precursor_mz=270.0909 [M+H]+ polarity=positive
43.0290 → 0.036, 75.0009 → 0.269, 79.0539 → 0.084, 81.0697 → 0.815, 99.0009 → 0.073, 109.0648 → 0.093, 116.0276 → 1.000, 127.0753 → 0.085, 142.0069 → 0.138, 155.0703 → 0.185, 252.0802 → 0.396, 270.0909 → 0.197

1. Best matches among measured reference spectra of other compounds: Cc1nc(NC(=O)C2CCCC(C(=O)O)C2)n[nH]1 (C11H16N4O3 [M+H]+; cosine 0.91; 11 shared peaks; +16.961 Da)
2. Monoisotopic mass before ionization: 269.0834
3. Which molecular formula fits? C11H15N3O3S
4. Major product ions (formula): 252.0802 C11H14N3O2S+, 155.0703 C8H11O3+, 142.0069 C4H4N3OS+, 116.0276 C3H6N3S+, 81.0697 C6H9+
5. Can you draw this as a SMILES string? Cc1nnc(NC(=O)C2CCCCC2C(=O)O)s1
6. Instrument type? Orbitrap ID-X
7. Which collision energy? merged NCE 20/30/60
